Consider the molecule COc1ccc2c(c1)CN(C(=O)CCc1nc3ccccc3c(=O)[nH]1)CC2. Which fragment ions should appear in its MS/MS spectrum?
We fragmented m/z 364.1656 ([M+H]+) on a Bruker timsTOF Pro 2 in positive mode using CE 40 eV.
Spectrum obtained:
1) [135.0813, 18] [C9H11O+]
2) [147.0810, 4] [C10H11O+]
3) [164.1077, 18] [C10H14NO+]
4) [173.0718, 69] [C10H9N2O+]
5) [201.0668, 100] [C11H9N2O2+]
